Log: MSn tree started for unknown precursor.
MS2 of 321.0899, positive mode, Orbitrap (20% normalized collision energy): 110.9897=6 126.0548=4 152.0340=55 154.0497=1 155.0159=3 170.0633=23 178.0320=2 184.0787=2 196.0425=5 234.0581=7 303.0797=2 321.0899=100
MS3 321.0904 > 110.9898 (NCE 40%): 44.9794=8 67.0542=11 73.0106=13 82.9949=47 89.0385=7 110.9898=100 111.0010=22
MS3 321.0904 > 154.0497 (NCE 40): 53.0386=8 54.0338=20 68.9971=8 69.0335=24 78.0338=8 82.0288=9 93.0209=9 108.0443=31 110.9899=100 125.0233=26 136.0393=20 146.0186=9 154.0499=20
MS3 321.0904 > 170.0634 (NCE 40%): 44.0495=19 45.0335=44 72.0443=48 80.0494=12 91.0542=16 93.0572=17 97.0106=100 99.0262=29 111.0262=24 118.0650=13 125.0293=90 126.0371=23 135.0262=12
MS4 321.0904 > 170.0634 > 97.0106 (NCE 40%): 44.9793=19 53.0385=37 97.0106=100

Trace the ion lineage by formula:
C15H17N2O4S+ -(C10H14N2O3)-> C5H3OS+
C15H17N2O4S+ -(C8H9NOS)-> C7H8NO3+
C15H17N2O4S+ -(C7H5NO3)-> C8H12NOS+ -(C3H7NO)-> C5H5S+
{"adduct": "[M+H]+", "formula": "C15H16N2O4S", "smiles": "COc1cc(=O)[nH]cc1C(=O)N1CCOC(c2ccsc2)C1"}
